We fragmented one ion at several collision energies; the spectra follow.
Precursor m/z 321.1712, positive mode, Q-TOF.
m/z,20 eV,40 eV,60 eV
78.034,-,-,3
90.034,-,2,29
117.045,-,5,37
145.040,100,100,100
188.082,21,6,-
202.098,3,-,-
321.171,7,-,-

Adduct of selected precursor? [M+H]+. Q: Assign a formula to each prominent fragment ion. 188.082 C10H10N3O+, 145.040 C8H5N2O+, 117.045 C7H5N2+. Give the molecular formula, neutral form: C19H20N4O. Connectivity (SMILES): CN1CCN(C(=O)c2cnn3ccccc23)C(c2ccccc2)C1.
